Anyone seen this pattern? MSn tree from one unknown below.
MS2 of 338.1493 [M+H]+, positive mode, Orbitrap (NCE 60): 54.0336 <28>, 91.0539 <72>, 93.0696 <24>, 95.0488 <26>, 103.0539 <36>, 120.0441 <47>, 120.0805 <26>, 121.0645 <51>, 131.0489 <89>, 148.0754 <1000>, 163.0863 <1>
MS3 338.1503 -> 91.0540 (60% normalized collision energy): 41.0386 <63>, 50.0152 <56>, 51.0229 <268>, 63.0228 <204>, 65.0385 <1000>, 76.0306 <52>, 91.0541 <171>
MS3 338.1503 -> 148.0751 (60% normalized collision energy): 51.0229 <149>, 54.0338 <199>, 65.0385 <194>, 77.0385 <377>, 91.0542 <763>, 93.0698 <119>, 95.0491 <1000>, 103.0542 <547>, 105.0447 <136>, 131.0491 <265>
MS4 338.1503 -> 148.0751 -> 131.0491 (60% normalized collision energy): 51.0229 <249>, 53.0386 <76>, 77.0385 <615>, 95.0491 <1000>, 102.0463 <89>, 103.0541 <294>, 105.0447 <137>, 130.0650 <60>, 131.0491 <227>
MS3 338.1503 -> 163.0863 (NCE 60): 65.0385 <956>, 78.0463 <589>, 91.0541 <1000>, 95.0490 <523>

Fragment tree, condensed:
C19H20N3O3+ -(C12H13N3O3)-> C7H7+
C19H20N3O3+ -(C10H10N2O2)-> C9H10NO+ -(H3N)-> C9H7O+
C19H20N3O3+ -(C10H9NO2)-> C9H11N2O+
So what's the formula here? C19H19N3O3
Predicted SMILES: COc1cc(-c2noc(C3NCCOc4ccccc43)n2)ccc1C
